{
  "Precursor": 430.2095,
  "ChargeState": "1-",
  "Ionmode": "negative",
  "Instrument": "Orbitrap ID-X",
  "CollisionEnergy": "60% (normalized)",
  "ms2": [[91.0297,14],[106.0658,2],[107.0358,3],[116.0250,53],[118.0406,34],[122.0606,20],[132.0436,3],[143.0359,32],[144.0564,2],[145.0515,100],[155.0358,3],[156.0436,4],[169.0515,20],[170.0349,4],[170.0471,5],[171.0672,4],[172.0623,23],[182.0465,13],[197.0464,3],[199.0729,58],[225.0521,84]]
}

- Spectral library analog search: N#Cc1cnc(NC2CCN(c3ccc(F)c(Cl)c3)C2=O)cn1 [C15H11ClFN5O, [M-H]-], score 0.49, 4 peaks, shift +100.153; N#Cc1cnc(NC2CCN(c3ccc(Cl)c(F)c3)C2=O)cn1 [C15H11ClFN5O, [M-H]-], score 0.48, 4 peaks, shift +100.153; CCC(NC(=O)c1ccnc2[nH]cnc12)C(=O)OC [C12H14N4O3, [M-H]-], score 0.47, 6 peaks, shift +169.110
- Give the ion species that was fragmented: [M-H]-
- Formulas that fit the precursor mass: C14H35ClN7O4P (-2.1 ppm), C18H30FN5O6 (-2.9 ppm), C22H25N9O (-3.3 ppm); 49 CHNOPSFCl formulas within 5 ppm
- Formula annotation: C22H25N9O
- Which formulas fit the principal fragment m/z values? 225.0521 C10H5N6O-; 199.0729 C9H7N6-; 116.0250 C6H2N3-
- Annotated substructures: amide; tertiary amine; benzene ring; piperazine; pyrazole; pyrimidine
- Canonical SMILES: CN1CCN(Cc2ccc(NC(=O)c3[nH]ncc3Nc3ncnc4[nH]ccc34)cc2)CC1
